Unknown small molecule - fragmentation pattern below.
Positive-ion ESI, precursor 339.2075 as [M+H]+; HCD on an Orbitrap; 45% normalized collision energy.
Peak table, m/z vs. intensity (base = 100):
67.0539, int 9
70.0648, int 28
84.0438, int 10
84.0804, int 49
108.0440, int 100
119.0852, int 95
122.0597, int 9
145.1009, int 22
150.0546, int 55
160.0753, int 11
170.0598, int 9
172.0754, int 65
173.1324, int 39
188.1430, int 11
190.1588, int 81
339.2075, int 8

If [M+H]+ is correct, the neutral compound is 339.2075 - 1.0073 = 338.2002 Da.
Exam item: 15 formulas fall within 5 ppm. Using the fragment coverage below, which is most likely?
C14H26N8S +0.3 ppm, 56%
C18H27FN2O3 -1.0 ppm, 87%
C12H28FN6O2P +2.0 ppm, 40%
C21H26N2O2 +2.4 ppm, 100%
C16H27ClN6 +4.9 ppm, 71%
Note: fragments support C21H26N2O2 best. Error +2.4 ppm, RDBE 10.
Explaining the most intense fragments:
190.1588 C13H20N+, loss of C8H7NO2
173.1324 C13H17+, loss of C8H10N2O2
172.0754 C11H10NO+, loss of C10H17NO
150.0546 C8H8NO2+, loss of C13H19N
119.0852 C9H11+, loss of C12H16N2O2
108.0440 C6H6NO+, loss of C15H21NO
84.0804 C5H10N+, loss of C16H17NO2; tetrahydropyridinium (piperidine type)
Everything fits CCc1ccc(C2CCCN(C(=O)CCc3ccc(=O)[nH]c3)C2)cc1, a C21H26N2O2 molecule.
